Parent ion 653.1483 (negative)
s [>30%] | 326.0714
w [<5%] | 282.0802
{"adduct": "[2M-H]-", "formula": "C14H17NO6S", "precursor_ion": "C28H33N2O12S2-", "fragments": "326.0714 C14H16NO6S-", "groups": "carboxylic acid; methoxy; sulfonamide; benzene ring", "smiles": "COc1cc(C(=O)O)ccc1S(=O)(=O)N(C1CC1)C1COC1", "name": "4-[cyclopropyl(oxetan-3-yl)sulfamoyl]-3-methoxybenzoic acid", "instrument": "Bruker timsTOF Pro 2", "collision_energy": "20 eV", "ccs": "234.9"}
